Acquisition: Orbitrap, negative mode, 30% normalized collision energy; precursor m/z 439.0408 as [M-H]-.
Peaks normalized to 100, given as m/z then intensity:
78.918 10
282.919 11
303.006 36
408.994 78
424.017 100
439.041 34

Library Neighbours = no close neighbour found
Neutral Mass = 440.0484
Formula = C20H17BrN4O3
Precursor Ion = C20H16BrN4O3-
Neutral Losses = CH3 (a methyl radical) to 424.017
Smiles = COc1ccc(Nc2c(-c3ccccc3O)nc3cnc(Br)cn23)cc1OC
